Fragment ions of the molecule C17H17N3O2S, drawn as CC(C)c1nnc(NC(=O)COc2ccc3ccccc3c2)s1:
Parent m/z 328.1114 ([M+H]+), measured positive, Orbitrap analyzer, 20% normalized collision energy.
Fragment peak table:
144.0585 / 0.35
156.0586 / 0.15
157.0645 / 0.05
184.0536 / 0.10
185.0609 / 0.10
328.1114 / 1.00
